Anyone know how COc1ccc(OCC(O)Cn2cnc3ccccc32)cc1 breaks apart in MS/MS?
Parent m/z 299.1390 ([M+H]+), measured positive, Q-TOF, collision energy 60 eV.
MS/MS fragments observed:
159.092 Th / 8 C10H11N2+
157.077 Th / 3 C10H9N2+
131.061 Th / 100 C8H7N2+
119.061 Th / 14 C7H7N2+
118.053 Th / 3 C7H6N2+
104.050 Th / 6
92.050 Th / 5
92.026 Th / 2 C6H4O+
77.039 Th / 7 C6H5+
Collision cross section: 172.3
